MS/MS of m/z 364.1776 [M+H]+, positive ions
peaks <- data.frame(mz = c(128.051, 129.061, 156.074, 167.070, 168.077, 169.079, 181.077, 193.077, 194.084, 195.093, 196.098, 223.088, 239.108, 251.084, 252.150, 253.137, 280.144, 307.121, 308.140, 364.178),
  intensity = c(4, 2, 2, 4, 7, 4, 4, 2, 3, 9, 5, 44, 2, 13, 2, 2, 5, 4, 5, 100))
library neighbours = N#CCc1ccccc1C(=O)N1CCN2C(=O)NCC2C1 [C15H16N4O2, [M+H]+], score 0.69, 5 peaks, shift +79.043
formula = C20H21N5O2
precursor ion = C20H22N5O2+
fragments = 280.144 C17H18N3O+, 223.088 C14H11N2O+, 196.098 C13H12N2+, 195.093 C13H11N2+, 128.051 C9H6N+
smiles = Cc1noc(C2CCN(c3cc(C(=O)NC4CC4)c4ccccc4n3)C2)n1
name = N-cyclopropyl-2-[3-(3-methyl-1,2,4-oxadiazol-5-yl)pyrrolidin-1-yl]quinoline-4-carboxamide
instrument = Bruker timsTOF Pro 2
collision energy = 20/40/60 eV combined
ccs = 194.7
